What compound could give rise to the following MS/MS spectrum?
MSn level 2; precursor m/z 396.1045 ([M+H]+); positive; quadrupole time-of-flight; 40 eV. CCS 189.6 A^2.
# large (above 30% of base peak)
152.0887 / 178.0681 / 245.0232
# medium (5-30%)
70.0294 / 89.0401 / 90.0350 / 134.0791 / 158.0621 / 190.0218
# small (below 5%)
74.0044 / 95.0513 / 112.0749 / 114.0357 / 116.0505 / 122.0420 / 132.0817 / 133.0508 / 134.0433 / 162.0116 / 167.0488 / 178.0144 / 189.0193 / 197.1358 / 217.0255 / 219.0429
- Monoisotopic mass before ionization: 395.0961
- Formula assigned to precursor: C17H17ClF2N5O2+
- Formula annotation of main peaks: 178.0681 C7H10F2NO2+; 158.0621 C7H9FNO2+; 152.0887 C6H12F2NO+; 134.0791 C6H10F2N+; 70.0294 C3H4NO+
- Which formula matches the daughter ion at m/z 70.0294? C3H4NO+
- What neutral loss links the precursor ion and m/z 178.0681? C10H7ClN4
- Which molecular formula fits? C17H16ClF2N5O2
- Double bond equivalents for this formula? 11
- Does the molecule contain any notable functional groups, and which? nitrile, urea, benzene ring, morpholine, pyrazole, aryl chloride
- Enter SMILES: CC1(C(F)F)CN(C(=O)Nc2ccn(-c3ccc(Cl)cc3C#N)n2)CCO1
